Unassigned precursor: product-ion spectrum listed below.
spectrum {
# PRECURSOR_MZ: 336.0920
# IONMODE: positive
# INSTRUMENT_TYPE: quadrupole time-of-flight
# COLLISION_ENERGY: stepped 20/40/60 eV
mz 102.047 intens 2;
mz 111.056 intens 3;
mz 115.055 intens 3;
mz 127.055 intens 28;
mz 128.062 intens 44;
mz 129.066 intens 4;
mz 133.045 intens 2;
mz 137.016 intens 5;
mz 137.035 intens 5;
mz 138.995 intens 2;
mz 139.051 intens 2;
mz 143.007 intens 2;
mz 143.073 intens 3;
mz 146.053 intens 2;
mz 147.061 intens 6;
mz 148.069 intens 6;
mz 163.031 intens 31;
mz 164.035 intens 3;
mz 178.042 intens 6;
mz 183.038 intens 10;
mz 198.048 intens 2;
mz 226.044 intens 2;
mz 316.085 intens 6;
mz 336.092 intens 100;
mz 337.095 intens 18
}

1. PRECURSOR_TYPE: [M+H]+
2. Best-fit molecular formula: C16H15ClFN3O2
3. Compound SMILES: Cn1nc(C(=O)N2CCC(F)(c3cccc(Cl)c3)C2)ccc1=O
